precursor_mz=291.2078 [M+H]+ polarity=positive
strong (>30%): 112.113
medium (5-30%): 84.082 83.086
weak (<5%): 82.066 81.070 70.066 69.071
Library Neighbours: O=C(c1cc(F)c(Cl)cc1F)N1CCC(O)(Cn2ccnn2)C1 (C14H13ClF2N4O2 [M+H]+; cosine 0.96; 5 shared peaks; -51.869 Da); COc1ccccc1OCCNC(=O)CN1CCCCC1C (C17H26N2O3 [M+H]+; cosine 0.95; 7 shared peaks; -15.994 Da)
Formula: C17H26N2O2
Fragments: 112.113 C7H14N+; 84.082 C5H10N+; 83.086 C6H11+
Smiles: Cc1ccc(OC)c(NC(=O)CCN2CCCCC2C)c1
Name: N-(2-methoxy-5-methylphenyl)-3-(2-methylpiperidin-1-yl)propanamide
Instrument: Bruker timsTOF Pro 2
Collision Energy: 60 eV
Ccs: 175.3
